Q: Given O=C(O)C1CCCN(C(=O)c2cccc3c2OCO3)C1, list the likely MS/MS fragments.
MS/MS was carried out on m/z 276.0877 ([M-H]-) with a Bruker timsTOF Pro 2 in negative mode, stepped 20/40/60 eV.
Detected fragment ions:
65.0037:0.03 (C4HO-)
91.0194:1.00 (C6H3O-)
121.0299:0.20 (C7H5O2-)
232.0974:0.46 (C13H14NO3-)
276.0875:0.39 (C14H14NO5-)
CCS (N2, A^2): 162.9
